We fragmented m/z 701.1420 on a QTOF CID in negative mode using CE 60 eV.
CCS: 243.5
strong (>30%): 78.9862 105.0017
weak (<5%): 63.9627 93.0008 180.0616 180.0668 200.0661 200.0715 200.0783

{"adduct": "[2M-H]-", "neutral_mass": "351.0752", "formula": "C14H16F3NO4S", "fragments": "105.0017 C3H5O2S-, 93.0008 C2H5O2S-, 78.9862 CH3O2S-", "smiles": "O=C(O)CS(=O)(=O)CCN1CCc2ccc(C(F)(F)F)cc2C1"}
